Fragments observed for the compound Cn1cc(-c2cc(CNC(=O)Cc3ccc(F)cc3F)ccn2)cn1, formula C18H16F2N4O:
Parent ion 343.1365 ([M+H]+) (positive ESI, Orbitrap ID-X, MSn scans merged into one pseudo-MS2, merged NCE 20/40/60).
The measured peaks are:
127.0353(9%);131.0603(9%);145.0759(7%);160.0868(10%)
172.0869(6%);173.0947(27%);188.1056(5%);343.1361(100%)
